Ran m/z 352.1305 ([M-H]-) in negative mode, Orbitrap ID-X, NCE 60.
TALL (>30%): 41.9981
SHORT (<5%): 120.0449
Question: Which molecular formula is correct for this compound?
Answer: C19H19N3O4
Question: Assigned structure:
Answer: COc1cccc(N2CC(NC(=O)c3cccc(C(N)=O)c3)CC2=O)c1
